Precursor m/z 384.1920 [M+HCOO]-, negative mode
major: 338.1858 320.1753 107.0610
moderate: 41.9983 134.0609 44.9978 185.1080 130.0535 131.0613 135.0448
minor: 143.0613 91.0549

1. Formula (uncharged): C20H25N3O2
2. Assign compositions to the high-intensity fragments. 338.1858 C20H24N3O2-, 320.1753 C20H22N3O-, 185.1080 C12H13N2-, 134.0609 C8H8NO-, 131.0613 C8H7N2-, 130.0535 C8H6N2-, 107.0610 C6H7N2-, 41.9983 CNO-
3. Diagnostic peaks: 41.9983 = cyanate
4. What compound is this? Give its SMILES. Cc1ccc(C(=O)NCCCCCC(=O)Nc2ccccc2N)cc1
5. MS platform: Orbitrap ID-X, MSn scans merged into one pseudo-MS2
6. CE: stepped or merged NCE 15/20/40/60
